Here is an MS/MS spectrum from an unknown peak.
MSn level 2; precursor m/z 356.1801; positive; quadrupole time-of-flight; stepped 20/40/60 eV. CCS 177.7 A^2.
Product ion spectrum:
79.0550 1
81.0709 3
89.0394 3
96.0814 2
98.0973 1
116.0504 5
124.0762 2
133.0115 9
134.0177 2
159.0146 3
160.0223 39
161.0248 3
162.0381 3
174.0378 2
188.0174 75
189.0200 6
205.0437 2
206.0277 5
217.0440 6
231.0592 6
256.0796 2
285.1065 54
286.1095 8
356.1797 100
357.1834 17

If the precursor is [M+H]+, then M = 356.1801 - 1.0073 = 355.1728 Da.
formula_candidates=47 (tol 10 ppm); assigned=C20H25N3OS; error=+2.8 ppm; rdbe=10
Formulas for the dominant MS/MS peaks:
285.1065 C16H17N2OS+, loss of pyrrolidine (C4H9N)
231.0592 C12H11N2OS+, loss of C8H15N
217.0440 C11H9N2OS+, loss of C9H17N
188.0174 C10H6NOS+, loss of C10H20N2
162.0381 C9H8NS+, loss of C11H18N2O
160.0223 C9H6NS+, loss of C11H20N2O
81.0709 C6H9+, loss of C14H17N3OS
Fragmentation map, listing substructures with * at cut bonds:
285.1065 *C1CCCN(C(=O)c2nc(-c3ccccc3)cs2)CC1
188.0174 *C(=O)c1nc(-c2ccccc2)cs1
162.0381 *c1nc(-c2ccccc2)cs1
160.0223 *c1nc(-c2ccccc2)cs1
The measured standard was 1-(4-phenyl-1,3-thiazole-2-carbonyl)-4-(pyrrolidin-1-yl)azepane (C20H25N3OS), SMILES O=C(c1nc(-c2ccccc2)cs1)N1CCCC(N2CCCC2)CC1.
